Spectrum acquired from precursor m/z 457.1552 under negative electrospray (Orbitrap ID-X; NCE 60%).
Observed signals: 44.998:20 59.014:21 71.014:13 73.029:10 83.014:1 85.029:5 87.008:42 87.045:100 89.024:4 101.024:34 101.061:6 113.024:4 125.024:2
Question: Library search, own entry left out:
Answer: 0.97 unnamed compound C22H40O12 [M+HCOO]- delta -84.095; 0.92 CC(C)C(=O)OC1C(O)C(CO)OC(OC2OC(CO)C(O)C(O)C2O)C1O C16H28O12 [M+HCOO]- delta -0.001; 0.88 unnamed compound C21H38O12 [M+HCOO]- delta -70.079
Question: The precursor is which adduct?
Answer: [M+HCOO]-
Question: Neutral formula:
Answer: C16H28O12
Question: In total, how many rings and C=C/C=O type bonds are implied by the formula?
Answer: 3
Question: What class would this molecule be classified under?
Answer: Carbohydrates and carbohydrate conjugates
Question: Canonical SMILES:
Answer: CC(C)C(=O)OCC1OC(OC2OC(CO)C(O)C(O)C2O)C(O)C(O)C1O
